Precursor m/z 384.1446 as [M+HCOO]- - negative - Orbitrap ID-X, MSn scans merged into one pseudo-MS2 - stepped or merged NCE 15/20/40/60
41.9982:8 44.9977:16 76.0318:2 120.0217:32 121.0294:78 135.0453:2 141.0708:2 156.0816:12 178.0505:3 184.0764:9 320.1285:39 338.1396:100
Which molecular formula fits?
C20H21NO4
Peak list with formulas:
338.1396 C20H20NO4-, 320.1285 C20H18NO3-, 121.0294 C7H5O2-, 120.0217 C7H4O2-, 44.9977 CHO2-
Which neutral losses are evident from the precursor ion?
CH2O2 (formic acid from the adduct) to 338.1396
Key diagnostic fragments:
41.9982 = cyanate
Canonical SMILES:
COC(=O)c1ccc(C(=O)NCC2(O)CCc3ccccc3C2)cc1
